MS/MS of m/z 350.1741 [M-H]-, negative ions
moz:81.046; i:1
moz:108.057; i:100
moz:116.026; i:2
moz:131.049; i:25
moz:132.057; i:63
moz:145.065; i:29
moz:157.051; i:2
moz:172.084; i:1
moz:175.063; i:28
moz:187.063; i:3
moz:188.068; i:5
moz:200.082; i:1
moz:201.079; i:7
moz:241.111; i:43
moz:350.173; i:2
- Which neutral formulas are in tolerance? C15H22FN7O2 (-1.5 ppm), C18H21N7O (+1.8 ppm), C17H34ClNS2 (-2.1 ppm), C10H22F5N7O (+2.2 ppm); 41 CHNOPSFCl formulas within 10 ppm
- Give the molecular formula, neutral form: C18H21N7O
- Which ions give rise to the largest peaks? 241.111 C13H13N4O-; 201.079 C10H9N4O-; 187.063 C9H7N4O-; 175.063 C8H7N4O-; 132.057 C7H6N3-; 108.057 C5H6N3-
- Annotated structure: c12nc(C)[nH]c1nccc2C(=O)N1CCCC1Cn1cc(C2CC2)nn1
- Which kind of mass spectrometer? Bruker timsTOF Pro 2
- Energy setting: 40 eV
- CCS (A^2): 183.0
